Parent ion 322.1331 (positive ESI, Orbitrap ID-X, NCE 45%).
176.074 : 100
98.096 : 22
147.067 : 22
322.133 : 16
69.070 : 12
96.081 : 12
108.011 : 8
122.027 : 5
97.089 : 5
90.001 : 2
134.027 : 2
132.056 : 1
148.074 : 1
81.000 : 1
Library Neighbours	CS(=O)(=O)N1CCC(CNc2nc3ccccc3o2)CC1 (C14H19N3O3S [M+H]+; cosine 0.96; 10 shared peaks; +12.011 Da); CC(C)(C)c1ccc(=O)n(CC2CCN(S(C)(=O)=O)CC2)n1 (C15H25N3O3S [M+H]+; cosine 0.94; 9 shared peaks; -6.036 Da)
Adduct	[M+H]+
Candidate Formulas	C14H19N5O2S (-0.4 ppm), C14H25ClNO3P (-0.7 ppm), C11H23ClF3N3S (+1.5 ppm), C10H22ClF2N3O4 (-2.7 ppm), C13H23NO6S (+3.8 ppm); 23 CHNOPSFCl formulas within 5 ppm
Formula	C14H19N5O2S
Groups	sulfonamide, pyridine, piperidine, pyrimidine
Smiles	CS(=O)(=O)N1CCC(CNc2ncnc3cnccc23)CC1
